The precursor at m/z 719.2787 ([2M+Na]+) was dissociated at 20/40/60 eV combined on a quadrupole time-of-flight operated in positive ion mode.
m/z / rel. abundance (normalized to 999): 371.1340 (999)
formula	C17H16N8O
